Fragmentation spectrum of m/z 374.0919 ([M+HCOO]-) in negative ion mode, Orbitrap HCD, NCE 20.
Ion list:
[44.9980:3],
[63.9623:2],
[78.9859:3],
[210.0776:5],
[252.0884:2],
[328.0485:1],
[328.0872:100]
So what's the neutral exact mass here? 329.0933
Molecular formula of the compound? C14H19NO6S
Exercise: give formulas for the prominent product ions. 328.0872 C14H18NO6S-; 210.0776 C10H12NO4-; 78.9859 CH3O2S-
Anyone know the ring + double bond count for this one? 6
Canonical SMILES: COc1cc(C(=O)NC2CCS(=O)(=O)C2)cc(OC)c1OC
